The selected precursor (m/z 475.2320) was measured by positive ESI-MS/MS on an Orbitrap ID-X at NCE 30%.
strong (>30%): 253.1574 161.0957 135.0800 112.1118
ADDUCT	[M+H]+
CANDIDATE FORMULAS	C24H36F2O5S (-0.9 ppm), C26H34O8 (-1.4 ppm), C21H43ClO5S2 (+1.4 ppm), C25H37F3OS2 (+2.0 ppm), C19H31F5N4O4 (-3.8 ppm); 97 CHNOPSFCl formulas within 5 ppm
FORMULA	C26H34O8
FRAGMENTS	253.1574 C18H21O+, 161.0957 C11H13O+, 135.0800 C9H11O+
CLASS	Pregnane steroids
SMILES	C12=CC(=O)C=CC1(C)C1C(O)CC3(C)C(CCC3(O)C(=O)COC(=O)CCC(=O)O)C1CC2C
NAME	Methylprednisolone hemisuccinate
